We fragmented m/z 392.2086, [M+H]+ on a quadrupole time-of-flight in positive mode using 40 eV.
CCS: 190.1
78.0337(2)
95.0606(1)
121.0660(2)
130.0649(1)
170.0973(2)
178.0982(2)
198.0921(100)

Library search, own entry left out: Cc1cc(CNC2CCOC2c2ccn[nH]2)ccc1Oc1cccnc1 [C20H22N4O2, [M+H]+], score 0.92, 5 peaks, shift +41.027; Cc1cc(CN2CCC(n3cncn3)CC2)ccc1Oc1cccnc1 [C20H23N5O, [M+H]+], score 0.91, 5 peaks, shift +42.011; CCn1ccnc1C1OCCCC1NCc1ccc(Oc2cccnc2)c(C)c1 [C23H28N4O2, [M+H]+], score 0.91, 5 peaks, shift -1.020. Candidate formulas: C22H25N5O2 (+1.3 ppm), C19H29ClF3N3 (+2.8 ppm), C12H31F2N7OS2 (+3.5 ppm), C19H35ClNO3P (-7.6 ppm), C11H31Cl2N9O2 (+9.1 ppm); 64 CHNOPSFCl formulas within 10 ppm. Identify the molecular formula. C22H25N5O2. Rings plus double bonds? 13. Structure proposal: N(Cc1ccc(Oc2cccnc2)c(C)c1)C1CCC(=O)NC1c1cnn(C)c1.
